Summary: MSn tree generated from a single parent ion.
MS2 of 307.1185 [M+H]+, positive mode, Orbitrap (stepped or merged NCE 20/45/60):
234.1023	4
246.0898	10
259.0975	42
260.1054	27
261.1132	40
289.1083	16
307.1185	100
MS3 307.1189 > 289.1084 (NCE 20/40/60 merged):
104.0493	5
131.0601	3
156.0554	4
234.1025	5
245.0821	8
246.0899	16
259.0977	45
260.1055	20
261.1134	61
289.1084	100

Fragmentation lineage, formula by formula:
C17H15N4O2+ -(H2O)-> C17H13N4O+
FORMULA: C17H14N4O2
SMILES: Cc1ccc(C(=O)O)cc1Nc1nccc(-c2cccnc2)n1
